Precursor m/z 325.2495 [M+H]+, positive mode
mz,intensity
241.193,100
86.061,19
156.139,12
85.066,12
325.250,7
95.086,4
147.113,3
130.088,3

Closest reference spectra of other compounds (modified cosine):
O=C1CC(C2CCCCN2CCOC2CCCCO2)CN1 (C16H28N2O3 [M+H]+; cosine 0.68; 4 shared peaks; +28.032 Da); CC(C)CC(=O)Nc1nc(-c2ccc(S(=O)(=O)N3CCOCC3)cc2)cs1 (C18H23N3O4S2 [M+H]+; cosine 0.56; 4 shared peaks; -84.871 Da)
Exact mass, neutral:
324.2413
Formula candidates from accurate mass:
C11H32N8OS (+0.8 ppm), C18H32N2O3 (+2.9 ppm), C16H34F2N2S (+3.5 ppm), C16H29FN6 (-4.8 ppm), C13H30F2N6O (-8.3 ppm); 12 CHNOPSFCl formulas within 10 ppm
What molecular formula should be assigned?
C18H32N2O3
Main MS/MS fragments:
241.193 C13H25N2O2+; 156.139 C9H18NO+; 95.086 C7H11+; 86.061 C4H8NO+; 85.066 C5H9O+
Sum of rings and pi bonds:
4
Assigned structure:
CC(=O)N1CCN(CCOC2CCCCO2)CC12CCCCC2
Instrument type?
Bruker timsTOF Pro 2
Energy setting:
stepped 20/40/60 eV
CCS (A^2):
175.8
